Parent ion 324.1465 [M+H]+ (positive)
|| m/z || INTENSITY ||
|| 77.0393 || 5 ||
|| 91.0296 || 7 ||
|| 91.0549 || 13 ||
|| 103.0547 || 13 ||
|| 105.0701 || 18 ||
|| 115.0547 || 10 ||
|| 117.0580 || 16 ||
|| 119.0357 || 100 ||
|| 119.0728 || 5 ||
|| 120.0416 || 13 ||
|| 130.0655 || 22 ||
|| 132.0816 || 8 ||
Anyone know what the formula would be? C17H17N5O2. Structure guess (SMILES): O=C(c1ccc2[nH]nnc2n1)N1CCCOC(c2ccccc2)C1. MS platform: Bruker timsTOF Pro 2. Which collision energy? 60 eV. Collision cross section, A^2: 171.1.
